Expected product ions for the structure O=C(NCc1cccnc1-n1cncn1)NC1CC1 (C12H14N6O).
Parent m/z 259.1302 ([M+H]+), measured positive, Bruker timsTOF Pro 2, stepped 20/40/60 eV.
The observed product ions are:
77.0394: 0.03
78.0350: 0.08
104.0503: 0.08
105.0458: 0.22
132.0565: 0.32
159.0673: 1.00
176.0937: 0.11
202.0732: 0.30
